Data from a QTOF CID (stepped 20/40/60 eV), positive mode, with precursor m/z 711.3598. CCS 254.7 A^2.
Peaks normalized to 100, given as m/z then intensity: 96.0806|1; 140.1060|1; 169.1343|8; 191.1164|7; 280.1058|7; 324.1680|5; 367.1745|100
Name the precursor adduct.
[2M+Na]+
Write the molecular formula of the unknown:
C18H24N4O3
Label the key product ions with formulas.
367.1745 C18H24N4NaO3+, 280.1058 C14H15N3NaO2+, 191.1164 C9H16N2NaO+, 169.1343 C9H17N2O+
Structural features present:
amide; alcohol; benzene ring; piperidine
Any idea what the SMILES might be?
Cc1ccc(-c2noc(N3CCCC(O)(CC(=O)N(C)C)C3)n2)cc1
